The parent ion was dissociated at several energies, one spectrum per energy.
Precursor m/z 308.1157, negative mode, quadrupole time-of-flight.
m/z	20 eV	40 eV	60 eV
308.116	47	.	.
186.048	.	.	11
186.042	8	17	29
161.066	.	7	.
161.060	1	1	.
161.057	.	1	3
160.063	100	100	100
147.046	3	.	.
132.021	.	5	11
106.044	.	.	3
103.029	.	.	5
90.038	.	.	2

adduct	[M-H]-
formula	C16H15N5O2
smiles	[nH]1c(NC(=O)Cc2ccc(OC)cc2)nnc1-c1ccccn1
